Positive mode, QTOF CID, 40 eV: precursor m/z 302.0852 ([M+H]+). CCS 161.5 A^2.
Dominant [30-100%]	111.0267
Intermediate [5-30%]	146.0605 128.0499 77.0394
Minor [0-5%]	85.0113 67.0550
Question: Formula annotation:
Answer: C16H15NO3S
Question: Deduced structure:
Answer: O=C1CC(C(=O)OCCc2cccs2)c2ccccc2N1
